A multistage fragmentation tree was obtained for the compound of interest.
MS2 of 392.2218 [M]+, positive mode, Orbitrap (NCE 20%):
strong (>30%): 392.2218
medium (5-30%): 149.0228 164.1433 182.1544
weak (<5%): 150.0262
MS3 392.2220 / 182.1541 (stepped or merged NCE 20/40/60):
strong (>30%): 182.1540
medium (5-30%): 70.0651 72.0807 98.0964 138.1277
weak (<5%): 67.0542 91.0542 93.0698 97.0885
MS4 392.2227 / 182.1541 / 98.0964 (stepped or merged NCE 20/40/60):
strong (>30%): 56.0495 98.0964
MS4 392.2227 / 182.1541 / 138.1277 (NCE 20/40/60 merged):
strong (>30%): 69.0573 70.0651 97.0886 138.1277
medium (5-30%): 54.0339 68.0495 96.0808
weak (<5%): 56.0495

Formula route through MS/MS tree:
C25H30NO3+, minus C14H10O2 gives C11H20NO+, minus C5H8O gives C6H12N+
C25H30NO3+, minus C14H10O2 gives C11H20NO+, minus C2H4O gives C9H16N+
{"formula": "C25H30NO3+", "class": "Benzenoids > Benzene and substituted derivatives > Diphenylmethanes", "smiles": "O=C(OC1CC2CCC(C1)[N+]21CCCC1)C(O)(c1ccccc1)c1ccccc1", "name": "Trospium"}
